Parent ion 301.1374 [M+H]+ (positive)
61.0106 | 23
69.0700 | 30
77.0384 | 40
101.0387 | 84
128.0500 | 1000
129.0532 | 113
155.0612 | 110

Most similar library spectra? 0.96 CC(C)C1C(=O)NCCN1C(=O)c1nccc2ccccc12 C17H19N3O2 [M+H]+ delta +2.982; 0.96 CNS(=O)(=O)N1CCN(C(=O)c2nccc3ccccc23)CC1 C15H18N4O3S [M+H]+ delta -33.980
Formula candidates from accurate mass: C17H20N2OS (+1.6 ppm), C7H18F2N8OS (+3.0 ppm), C13H26ClFO2S (-8.3 ppm), C8H19F2N6O2P (+8.7 ppm); 38 CHNOPSFCl formulas within 10 ppm
Provide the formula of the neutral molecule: C17H20N2OS
Which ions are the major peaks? 155.0612 C10H7N2+, 128.0500 C9H6N+, 77.0384 C6H5+, 69.0700 C5H9+
What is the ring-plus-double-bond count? 9
SMILES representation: O=C(NCCSC1CCCC1)c1ccc2ccccc2n1
Which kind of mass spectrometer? Bruker timsTOF Pro 2
Which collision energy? 60 eV
Collision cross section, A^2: 177.7
